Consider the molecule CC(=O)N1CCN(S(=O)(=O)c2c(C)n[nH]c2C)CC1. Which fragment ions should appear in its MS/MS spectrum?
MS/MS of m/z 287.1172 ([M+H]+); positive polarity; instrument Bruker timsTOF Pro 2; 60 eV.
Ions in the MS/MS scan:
- strong (>30%): 85.077; 97.076; 87.092; 159.023
- medium (5-30%): 95.061; 83.061; 96.068; 143.006; 111.056
- weak (<5%): 108.037; 123.067; 78.034
